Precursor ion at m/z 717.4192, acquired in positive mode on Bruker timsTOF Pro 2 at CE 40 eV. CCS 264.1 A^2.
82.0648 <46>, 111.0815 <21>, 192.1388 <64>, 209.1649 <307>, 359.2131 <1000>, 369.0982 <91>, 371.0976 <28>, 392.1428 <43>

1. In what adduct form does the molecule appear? [2M+H]+
2. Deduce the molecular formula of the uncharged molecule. C21H27FN2O2
3. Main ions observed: 359.2131 C21H28FN2O2+; 209.1649 C12H21N2O+; 192.1388 C12H18NO+; 82.0648 C5H8N+
4. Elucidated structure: C12CN(C(=O)C3CC3CCC)CC1C2NC(=O)CCc1ccccc1F
